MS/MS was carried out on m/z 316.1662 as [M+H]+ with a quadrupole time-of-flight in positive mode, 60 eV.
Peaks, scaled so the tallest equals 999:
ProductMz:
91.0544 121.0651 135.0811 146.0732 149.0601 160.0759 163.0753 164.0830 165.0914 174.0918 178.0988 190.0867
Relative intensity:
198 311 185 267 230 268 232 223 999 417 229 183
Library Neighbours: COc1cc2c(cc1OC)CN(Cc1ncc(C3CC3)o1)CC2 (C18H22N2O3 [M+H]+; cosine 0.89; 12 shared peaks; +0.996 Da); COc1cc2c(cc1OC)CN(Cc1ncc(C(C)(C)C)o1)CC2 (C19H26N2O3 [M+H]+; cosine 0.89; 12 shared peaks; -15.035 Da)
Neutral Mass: 315.1583
Formula: C17H21N3O3
Precursor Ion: C17H22N3O3+
Fragments: 178.0988 C9H12N3O+, 174.0918 C11H12NO+, 165.0914 C10H13O2+, 163.0753 C10H11O2+, 160.0759 C10H10NO+, 149.0601 C9H9O2+, 146.0732 C8H8N3+, 121.0651 C8H9O+
Diagnostic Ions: 121.0651 = methoxybenzyl; 91.0544 = benzyl/tropylium
Smiles: O(C)c1cc2c(cc1OC)CCN(Cc1nnc(C3CC3)o1)C2
